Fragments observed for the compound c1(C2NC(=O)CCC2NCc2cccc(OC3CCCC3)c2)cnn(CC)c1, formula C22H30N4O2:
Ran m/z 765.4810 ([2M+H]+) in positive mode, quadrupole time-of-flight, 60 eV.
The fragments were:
<mz_values>77.0375 107.0491 175.1129 208.1336 270.1477 298.1542 366.2193 383.2431</mz_values>
<intensity_values>7 41 100 14 10 21 24 6</intensity_values>
<annotation>"C6H5+" "C7H7O+" "C12H15O+" "" "C17H20NO2+" "C17H20N3O2+" "C22H28N3O2+" "C22H31N4O2+"</annotation>
